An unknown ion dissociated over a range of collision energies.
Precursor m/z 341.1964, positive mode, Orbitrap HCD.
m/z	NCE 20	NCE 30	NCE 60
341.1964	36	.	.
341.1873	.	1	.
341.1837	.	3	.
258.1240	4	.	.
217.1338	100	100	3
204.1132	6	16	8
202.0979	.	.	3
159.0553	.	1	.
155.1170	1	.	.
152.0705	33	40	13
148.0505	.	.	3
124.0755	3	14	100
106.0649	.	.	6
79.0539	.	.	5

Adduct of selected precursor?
[M+H]+
What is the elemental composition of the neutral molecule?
C19H24N4O2
Canonical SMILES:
c1c(C)cnc(C(=O)N2CCCCC2c2nnc(C3CCC3)o2)c1C
